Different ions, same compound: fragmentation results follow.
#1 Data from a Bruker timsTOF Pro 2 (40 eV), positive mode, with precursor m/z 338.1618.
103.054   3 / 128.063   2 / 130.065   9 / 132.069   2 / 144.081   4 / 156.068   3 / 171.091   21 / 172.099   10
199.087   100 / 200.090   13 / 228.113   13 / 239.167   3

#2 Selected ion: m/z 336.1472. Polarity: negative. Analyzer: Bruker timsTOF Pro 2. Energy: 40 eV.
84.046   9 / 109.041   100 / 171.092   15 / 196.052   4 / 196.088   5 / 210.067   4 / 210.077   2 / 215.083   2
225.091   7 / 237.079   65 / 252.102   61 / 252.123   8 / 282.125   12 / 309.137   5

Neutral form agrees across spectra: 337.1545 from 338.1618 as [M+H]+, 337.1545 from 336.1472 as [M-H]-.
MolecularFormula: C18H19N5O2
Annotate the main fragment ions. from the [M-H]- precursor, 309.137 C17H17N4O2-, 252.123 C14H14N5-, 196.088 C12H10N3-, 171.092 C11H11N2-, 109.041 C5H5N2O-
Tentative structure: Cc1cc(C)n(-c2ccc(C(=O)NCc3nnc(C4CC4)o3)cc2)n1
